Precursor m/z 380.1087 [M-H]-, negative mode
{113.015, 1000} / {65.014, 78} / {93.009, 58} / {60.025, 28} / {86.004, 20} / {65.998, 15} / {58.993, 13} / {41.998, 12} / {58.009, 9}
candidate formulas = C17H20FN3O4S (+0.3 ppm), C12H23F4N3O2S2 (-2.1 ppm), C8H19F4N9S2 (+4.9 ppm); 63 CHNOPSFCl formulas within 5 ppm
formula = C17H20FN3O4S
groups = methoxy; sulfonamide; benzene ring; pyrimidine; aryl fluoride
smiles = COc1cccc(S(=O)(=O)NC2CCC(Oc3ncc(F)cn3)CC2)c1
instrument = Orbitrap ID-X
collision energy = 60% (normalized)
